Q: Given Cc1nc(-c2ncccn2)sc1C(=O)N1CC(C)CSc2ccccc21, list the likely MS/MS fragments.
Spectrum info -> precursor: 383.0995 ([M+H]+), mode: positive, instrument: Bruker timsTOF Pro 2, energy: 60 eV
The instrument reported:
70.9964 16
106.0411 47
109.0117 10
122.0067 5
123.0019 10
124.0223 4
130.0658 4
136.0097 29
136.0224 100
150.0016 14
150.0378 7
152.0172 29
162.0378 8
163.0449 6
164.0170 8
176.0288 87
178.0439 24
204.0236 62
267.0706 10
295.0654 6
CCS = 185.9
